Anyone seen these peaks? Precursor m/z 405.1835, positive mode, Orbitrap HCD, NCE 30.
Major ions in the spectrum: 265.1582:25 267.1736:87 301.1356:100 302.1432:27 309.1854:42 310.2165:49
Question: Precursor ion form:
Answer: [M+H]+
Question: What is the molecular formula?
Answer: C23H29ClO4
Question: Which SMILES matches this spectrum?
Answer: CC(=O)OC1(C(C)=O)CCC2C3C=C(Cl)C4=CC(=O)CCC4(C)C3CCC21C
Question: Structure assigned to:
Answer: chlormadinone acetate
